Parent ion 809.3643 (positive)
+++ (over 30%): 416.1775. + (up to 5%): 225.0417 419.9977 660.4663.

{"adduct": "[2M+Na]+", "neutral_mass": "393.1875", "formula": "C23H27N3OS", "instrument": "Bruker timsTOF Pro 2", "collision_energy": "40 eV", "ccs": "270.3"}
